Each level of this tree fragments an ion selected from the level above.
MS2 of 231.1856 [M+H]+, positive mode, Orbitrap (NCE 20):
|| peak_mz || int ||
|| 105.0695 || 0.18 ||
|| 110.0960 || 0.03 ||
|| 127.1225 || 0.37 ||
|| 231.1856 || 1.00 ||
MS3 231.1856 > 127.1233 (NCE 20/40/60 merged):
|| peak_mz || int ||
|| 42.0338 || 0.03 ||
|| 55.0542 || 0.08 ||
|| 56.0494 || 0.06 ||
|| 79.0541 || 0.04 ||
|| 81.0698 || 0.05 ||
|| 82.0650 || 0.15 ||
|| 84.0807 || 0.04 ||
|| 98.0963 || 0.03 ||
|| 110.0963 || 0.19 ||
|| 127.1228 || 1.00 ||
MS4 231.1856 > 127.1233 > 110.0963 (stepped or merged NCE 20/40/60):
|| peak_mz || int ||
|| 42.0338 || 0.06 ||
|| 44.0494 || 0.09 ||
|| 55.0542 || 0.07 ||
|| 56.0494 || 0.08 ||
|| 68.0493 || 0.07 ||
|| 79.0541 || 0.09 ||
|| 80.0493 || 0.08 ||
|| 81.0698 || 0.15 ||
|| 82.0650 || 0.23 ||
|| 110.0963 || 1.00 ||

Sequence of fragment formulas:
C15H23N2+ -(C8H8)-> C7H15N2+ -(H3N)-> C7H12N+
1. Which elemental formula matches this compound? C15H22N2
2. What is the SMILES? CC(NC1CN2CCC1CC2)c1ccccc1
